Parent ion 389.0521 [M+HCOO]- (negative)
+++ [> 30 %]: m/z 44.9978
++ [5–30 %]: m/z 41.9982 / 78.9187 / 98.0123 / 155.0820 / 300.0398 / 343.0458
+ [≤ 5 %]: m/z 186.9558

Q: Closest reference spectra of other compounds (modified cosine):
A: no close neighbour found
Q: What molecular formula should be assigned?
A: C14H18BrFN2O2
Q: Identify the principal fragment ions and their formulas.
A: 343.0458 C14H17BrFN2O2-, 300.0398 C13H16BrFNO-, 155.0820 C7H11N2O2-, 98.0123 C3H2N2O2-, 78.9187 Br-, 41.9982 CNO-
Q: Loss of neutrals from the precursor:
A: CH2O2 (formic acid from the adduct) to 343.0458
Q: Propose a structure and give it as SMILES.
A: Cc1c(Br)cc(F)cc1C(=O)N(CC(N)=O)CC(C)C
Q: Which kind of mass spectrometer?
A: Orbitrap ID-X
Q: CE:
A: NCE 15/20/60 merged
